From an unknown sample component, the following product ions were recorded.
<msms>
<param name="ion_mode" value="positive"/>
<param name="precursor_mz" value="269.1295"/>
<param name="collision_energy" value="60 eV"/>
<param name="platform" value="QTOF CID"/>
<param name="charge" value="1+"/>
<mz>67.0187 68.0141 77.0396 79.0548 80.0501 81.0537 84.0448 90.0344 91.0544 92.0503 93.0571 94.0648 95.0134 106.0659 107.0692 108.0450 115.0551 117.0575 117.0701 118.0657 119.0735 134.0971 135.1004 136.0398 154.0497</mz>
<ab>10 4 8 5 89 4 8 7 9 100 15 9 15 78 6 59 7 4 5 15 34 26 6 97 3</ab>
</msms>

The [M+H]+ assignment implies a neutral mass of 269.1295 - 1.0073 = 268.1222 Da.
For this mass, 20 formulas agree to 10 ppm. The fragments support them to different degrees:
C13H17FN2O3 -0.4 ppm, 98%
C16H16N2O2 +3.9 ppm, 97%
C11H17ClN6 +7.1 ppm, 91%
C13H20N2O2S -8.7 ppm, 97%
Tied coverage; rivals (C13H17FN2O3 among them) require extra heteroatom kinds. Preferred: C16H16N2O2, +3.9 ppm, RDBE 10.
Annotated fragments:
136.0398 C7H6NO2+, loss of C9H11N
134.0971 C9H12N+, loss of C7H5NO2
119.0735 C8H9N+, loss of C8H8NO2
118.0657 C8H8N+, loss of C8H9NO2
108.0450 C6H6NO+, loss of C10H11NO
106.0659 C7H8N+, loss of C9H9NO2
92.0503 C6H6N+, loss of C10H11NO2
80.0501 C5H6N+, loss of C11H11NO2
67.0187 C4H3O+, loss of C12H14N2O
Fragmentation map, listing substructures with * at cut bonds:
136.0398 *C(=O)c1c[nH]c(C)cc1=O
134.0971 *N1CC(C)c2ccccc21
119.0735 *C1CN(*)c2ccccc21
118.0657 *C1CN(*)c2ccccc21
Formula C16H16N2O2 - structure Cc1cc(=O)c(C(=O)N2CC(C)c3ccccc32)c[nH]1.
